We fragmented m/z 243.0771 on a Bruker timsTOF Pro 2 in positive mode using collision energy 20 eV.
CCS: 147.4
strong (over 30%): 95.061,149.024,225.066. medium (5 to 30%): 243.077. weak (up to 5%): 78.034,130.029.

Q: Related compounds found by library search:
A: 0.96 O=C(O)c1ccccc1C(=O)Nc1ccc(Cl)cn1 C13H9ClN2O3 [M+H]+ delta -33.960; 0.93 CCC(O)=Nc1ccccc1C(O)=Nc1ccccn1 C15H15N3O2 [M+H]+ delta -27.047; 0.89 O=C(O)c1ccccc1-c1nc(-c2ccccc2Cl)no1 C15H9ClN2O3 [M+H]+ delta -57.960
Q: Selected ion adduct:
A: [M+H]+
Q: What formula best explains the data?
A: C13H10N2O3
Q: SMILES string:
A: O=C(O)c1ccccc1C(=O)Nc1ccccn1
